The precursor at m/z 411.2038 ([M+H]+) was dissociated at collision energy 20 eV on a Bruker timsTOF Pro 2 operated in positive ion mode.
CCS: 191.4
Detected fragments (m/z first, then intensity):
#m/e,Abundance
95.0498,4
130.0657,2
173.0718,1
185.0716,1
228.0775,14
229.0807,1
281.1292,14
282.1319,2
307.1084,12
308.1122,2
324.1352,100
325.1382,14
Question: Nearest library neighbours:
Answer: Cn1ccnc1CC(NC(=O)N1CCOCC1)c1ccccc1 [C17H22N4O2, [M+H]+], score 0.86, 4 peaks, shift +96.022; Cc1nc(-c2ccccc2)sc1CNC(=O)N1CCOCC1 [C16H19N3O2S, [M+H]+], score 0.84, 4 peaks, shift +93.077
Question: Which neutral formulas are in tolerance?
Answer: C21H31ClN2O4 (-1.7 ppm), C22H26N4O4 (+2.7 ppm), C16H35N4O2PS2 (+6.4 ppm), C15H28F6N4S (+6.4 ppm), C15H31N4O7P (+8.5 ppm); 105 CHNOPSFCl formulas within 10 ppm
Question: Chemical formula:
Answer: C22H26N4O4
Question: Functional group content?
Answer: amide, tertiary amine, benzene ring, indole, morpholine, furan
Question: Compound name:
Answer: 1-({[2-(5-methylfuran-2-yl)-2-(morpholin-4-yl)ethyl]carbamoyl}methyl)-1H-indole-3-carboxamide
Question: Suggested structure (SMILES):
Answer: Cc1ccc(C(CNC(=O)Cn2cc(C(N)=O)c3ccccc32)N2CCOCC2)o1
